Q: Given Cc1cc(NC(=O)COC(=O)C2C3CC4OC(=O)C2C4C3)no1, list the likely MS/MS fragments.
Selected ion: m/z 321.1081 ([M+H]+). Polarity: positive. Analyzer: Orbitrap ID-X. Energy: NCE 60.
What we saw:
53.038;0.02 C4H5+
77.038;0.03 C6H5+
91.054;0.38 C7H7+
93.069;1.00 C7H9+
95.049;0.16 C6H7O+
99.055;0.12 C4H7N2O+
105.044;0.06 C6H5N2+
139.050;0.02 C6H7N2O2+
157.061;0.04 C6H9N2O3+
183.065;0.11 C9H11O4+
